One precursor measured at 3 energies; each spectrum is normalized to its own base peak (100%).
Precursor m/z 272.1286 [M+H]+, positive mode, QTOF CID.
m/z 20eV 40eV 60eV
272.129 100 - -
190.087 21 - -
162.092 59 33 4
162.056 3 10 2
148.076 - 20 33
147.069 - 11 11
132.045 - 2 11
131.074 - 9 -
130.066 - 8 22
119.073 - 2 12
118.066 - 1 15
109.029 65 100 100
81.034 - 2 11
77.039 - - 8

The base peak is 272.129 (C16H18NO3+) when the collision energy is low and 109.029 (C6H5O2+) when it is high.
1. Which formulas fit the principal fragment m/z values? 190.087 C11H12NO2+; 162.092 C10H12NO+; 148.076 C9H10NO+; 147.069 C9H9NO+; 132.045 C8H6NO+; 130.066 C9H8N+; 119.073 C8H9N+; 118.066 C8H8N+
2. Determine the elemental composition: C16H17NO3
3. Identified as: 6-methoxy-1-(3-methylfuran-2-carbonyl)-1,2,3,4-tetrahydroquinoline
4. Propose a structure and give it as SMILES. COc1ccc2c(c1)CCCN2C(=O)c1occc1C
